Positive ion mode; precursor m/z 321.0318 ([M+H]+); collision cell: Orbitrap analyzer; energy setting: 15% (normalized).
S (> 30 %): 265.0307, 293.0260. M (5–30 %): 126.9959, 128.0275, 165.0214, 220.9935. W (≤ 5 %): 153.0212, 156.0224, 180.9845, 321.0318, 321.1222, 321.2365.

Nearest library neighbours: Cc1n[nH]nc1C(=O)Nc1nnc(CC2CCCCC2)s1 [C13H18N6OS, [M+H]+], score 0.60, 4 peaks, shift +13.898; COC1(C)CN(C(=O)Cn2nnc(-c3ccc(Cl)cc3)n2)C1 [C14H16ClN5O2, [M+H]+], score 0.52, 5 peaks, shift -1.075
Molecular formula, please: C12H9ClN6OS
Annotated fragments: 126.9959 C4H3N2OS+
What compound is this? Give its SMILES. O=C(Cn1nnnc1-c1ccc(Cl)cc1)Nc1nccs1
